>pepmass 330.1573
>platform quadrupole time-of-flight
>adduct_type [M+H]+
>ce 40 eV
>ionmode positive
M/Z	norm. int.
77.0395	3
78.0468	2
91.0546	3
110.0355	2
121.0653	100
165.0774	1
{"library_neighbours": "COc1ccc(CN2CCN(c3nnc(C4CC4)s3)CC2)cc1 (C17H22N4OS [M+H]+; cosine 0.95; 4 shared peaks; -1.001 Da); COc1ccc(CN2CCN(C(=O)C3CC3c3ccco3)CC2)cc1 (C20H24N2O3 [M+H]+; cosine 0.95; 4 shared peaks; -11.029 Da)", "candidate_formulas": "C14H24N3O4P (-1.3 ppm), C16H19N5O3 (+3.7 ppm), C12H24FNO8 (+4.3 ppm), C12H23F3N3O2P (+6.2 ppm); 40 CHNOPSFCl formulas within 10 ppm", "formula": "C16H19N5O3", "fragments": "121.0653 C8H9O+, 91.0546 C7H7+, 77.0395 C6H5+", "diagnostic_ions": "121.0653 = methoxybenzyl, 91.0546 = benzyl/tropylium, 77.0395 = phenyl", "smiles": "COc1ccc(CN2CCC(NC(=O)c3cnn(C)n3)C2=O)cc1"}
